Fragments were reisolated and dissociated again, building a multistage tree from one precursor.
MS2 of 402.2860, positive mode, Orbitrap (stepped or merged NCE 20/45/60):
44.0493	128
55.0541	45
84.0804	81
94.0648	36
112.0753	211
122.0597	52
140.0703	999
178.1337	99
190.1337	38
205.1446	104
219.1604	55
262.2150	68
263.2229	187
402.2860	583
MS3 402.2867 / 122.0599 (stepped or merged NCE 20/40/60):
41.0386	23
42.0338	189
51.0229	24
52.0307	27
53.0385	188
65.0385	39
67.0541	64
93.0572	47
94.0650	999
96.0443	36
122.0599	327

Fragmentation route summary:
C22H36N5O2+, minus C15H28N4O gives C7H8NO+
1. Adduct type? [M+H]+
2. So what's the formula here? C22H35N5O2
3. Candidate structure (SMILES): Cc1cc(CN(CC(C)C)C(=O)C2CCN(C)C(=O)C2)nc(N2CCCCC2)n1
